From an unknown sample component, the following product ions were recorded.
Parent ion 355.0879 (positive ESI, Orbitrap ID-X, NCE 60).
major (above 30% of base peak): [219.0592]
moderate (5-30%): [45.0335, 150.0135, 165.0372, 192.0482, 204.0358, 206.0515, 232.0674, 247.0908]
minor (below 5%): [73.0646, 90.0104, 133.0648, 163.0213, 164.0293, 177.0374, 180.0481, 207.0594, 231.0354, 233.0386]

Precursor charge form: [M+H]+. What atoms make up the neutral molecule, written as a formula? C16H19ClN2O3S. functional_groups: amide; methoxy; benzene ring; thiazole. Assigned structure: COCCCN(C(=O)CCl)c1nc(-c2ccc(OC)cc2)cs1.
